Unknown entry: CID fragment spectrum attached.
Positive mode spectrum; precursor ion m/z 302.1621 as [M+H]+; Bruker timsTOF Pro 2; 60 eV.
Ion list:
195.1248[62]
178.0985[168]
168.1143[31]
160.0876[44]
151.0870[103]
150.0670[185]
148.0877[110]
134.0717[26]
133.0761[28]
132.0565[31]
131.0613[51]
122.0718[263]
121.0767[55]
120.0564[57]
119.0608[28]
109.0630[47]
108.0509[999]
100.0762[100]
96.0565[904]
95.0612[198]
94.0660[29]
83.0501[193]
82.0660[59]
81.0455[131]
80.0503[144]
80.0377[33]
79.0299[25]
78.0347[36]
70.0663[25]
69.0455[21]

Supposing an [M+H]+ ion, M works out to 302.1621 - 1.0073 = 301.1548 Da.
Mass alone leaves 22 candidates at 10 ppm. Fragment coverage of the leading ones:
C12H20FN5O3 -0.6 ppm, 97%
C15H19N5O2 +3.2 ppm, 100%
C12H23N5O2S -8.0 ppm, 97%
C10H17F2N9 -8.9 ppm, 93%
The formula C15H19N5O2 best accounts for the observed fragments, at +3.2 ppm and RDBE 9.
Interpretation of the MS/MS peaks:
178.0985 C9H12N3O+, loss of C6H8N2O
150.0670 C7H8N3O+, loss of C8H12N2O
148.0877 C8H10N3+, loss of C7H10N2O2
122.0718 C6H8N3+, loss of C9H12N2O2
96.0565 C4H6N3+, loss of C11H14N2O2
95.0612 C5H7N2+, loss of C10H13N3O2
83.0501 C5H7O+, loss of C10H13N5O
81.0455 C4H5N2+, loss of C11H15N3O2
80.0503 C5H6N+, loss of C10H14N4O2
Fragment-to-structure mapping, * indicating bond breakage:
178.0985 *C1CCOCC1Nc1ccncn1
150.0670 *COCC(*)Nc1ccncn1
122.0718 *CC(*)Nc1ccncn1
96.0565 *Nc1ccncn1
Pretty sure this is C1(Nc2ccncn2)COCCC1NC(=O)c1[nH]ccc1C - formula checks out as C15H19N5O2.
A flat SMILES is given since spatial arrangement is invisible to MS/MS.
